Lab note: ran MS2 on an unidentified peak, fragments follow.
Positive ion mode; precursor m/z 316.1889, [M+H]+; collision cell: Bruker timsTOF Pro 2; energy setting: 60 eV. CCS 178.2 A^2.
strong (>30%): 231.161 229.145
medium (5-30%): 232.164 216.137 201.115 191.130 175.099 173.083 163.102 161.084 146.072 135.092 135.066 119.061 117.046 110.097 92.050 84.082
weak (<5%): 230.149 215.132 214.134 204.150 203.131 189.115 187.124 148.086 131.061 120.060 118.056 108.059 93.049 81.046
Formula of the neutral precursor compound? C15H21N7O
In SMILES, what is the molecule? OC1CN(c2cc(N3CCCCC3)ncn2)CC1n1ccnn1
Chemical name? rac-(3R,4R)-1-[6-(piperidin-1-yl)pyrimidin-4-yl]-4-(1H-1,2,3-triazol-1-yl)pyrrolidin-3-ol
